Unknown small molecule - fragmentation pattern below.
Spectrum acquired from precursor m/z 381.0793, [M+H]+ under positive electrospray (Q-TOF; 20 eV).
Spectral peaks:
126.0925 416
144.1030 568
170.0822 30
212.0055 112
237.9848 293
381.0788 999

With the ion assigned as [M+H]+, the free molecule has mass 381.0793 - 1.0073 = 380.0720.
Mass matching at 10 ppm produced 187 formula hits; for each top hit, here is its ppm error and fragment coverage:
C12H20Cl2F2N2O5 +0.8 ppm, 100%
C10H21FN2O8S2 -0.8 ppm, 100%
C14H16N6O3S2 -1.3 ppm, 100%
C16H17ClN4O3S +2.7 ppm, 100%
Coverage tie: C16H17ClN4O3S and C14H16N6O3S2. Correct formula C16H17ClN4O3S, mass error +2.7 ppm, RDBE 10.
The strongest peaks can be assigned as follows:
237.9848 C9H5ClN3OS+, loss of C7H13NO2
212.0055 C8H7ClN3S+, loss of C8H11NO3
144.1030 C7H14NO2+, loss of C9H4ClN3OS
126.0925 C7H12NO+, loss of C9H6ClN3O2S
The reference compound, O=C(O)CC1CCCN(C(=O)Nc2nnc(-c3cccc(Cl)c3)s2)C1, has the formula C16H17ClN4O3S.
